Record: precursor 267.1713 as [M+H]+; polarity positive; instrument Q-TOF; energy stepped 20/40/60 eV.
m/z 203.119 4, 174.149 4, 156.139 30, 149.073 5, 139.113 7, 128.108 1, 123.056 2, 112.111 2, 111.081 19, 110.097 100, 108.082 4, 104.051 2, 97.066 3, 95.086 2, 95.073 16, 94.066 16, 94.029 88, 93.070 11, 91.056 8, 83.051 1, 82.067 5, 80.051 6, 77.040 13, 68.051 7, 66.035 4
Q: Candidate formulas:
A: C11H23FN2O4 (-0.6 ppm), C13H27ClO3 (-3.2 ppm), C14H22N2O3 (+3.7 ppm), C12H19FN6 (-5.6 ppm); 13 CHNOPSFCl formulas within 10 ppm
Q: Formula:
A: C14H22N2O3
Q: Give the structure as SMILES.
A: CCOC1CC(O)(CNC(=O)c2ccc[nH]2)C1(C)C
